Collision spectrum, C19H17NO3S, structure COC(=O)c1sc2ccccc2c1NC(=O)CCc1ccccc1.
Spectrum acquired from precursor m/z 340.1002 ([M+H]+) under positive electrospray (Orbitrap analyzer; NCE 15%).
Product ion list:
| m/z | rel. int. |
|---|---|
| 105.0696 | 53 |
| 133.0645 | 13 |
| 176.0163 | 100 |
| 208.0424 | 88 |
| 290.0632 | 3 |
| 308.0736 | 52 |
